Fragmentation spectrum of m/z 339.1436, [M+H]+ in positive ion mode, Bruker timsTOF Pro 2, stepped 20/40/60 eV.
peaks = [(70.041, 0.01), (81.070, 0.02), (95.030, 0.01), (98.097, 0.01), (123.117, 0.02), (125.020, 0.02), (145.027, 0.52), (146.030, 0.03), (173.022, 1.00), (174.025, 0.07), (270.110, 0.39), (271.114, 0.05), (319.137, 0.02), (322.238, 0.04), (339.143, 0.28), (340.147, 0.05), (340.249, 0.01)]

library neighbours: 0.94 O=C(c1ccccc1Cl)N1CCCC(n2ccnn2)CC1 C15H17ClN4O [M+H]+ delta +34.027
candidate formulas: C16H17F3N4O (+2.6 ppm), C10H19FN6O6 (+3.9 ppm), C19H16F2N4 (+6.0 ppm), C13H26N2O4S2 (+8.6 ppm); 56 CHNOPSFCl formulas within 10 ppm
formula: C16H17F3N4O
rdbe: 9
smiles: C(=O)(c1ccc(C(F)F)c(F)c1)N1CCC(Cn2cncn2)CC1
